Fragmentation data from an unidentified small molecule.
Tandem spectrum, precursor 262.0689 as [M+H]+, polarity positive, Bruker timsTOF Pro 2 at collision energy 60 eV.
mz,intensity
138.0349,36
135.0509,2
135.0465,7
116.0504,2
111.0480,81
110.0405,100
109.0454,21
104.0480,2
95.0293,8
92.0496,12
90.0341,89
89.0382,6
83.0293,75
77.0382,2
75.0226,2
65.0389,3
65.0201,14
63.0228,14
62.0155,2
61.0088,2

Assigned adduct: [M+H]+. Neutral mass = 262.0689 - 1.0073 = 261.0616 Da.
26 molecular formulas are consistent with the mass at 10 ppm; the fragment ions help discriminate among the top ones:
C11H10F3NO3 +1.3 ppm, 100%
C7H9F2N7S +3.1 ppm, 100%
C14H9F2NO2 +5.7 ppm, 100%
C9H7F4N5 -8.2 ppm, 100%
The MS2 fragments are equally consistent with C11H10F3NO3 and with C9H7F4N5; C11H10F3NO3 is the formula (+1.3 ppm, RDBE 6).
Main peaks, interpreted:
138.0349 C7H5FNO+, loss of C4H6F2O2
111.0480 C6H6FN+, loss of C5H5F2O3
110.0405 C6H5FN+, loss of C5H6F2O3
95.0293 C6H4F+, loss of C5H7F2NO3
92.0496 C6H6N+, loss of C5H5F3O3
90.0341 C6H4N+, loss of C5H7F3O3
65.0201 C2H3F2+, loss of C9H8FNO3
Suggested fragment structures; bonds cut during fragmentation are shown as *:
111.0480 *Nc1cc(*)ccc1F
110.0405 *Nc1cc(*)ccc1F
95.0293 *c1ccc(F)c(*)c1
65.0201 *CC(F)F
Identification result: 2,2-difluoroethyl 3-acetamido-4-fluorobenzoate (C11H10F3NO3) with SMILES CC(=O)Nc1cc(C(=O)OCC(F)F)ccc1F.
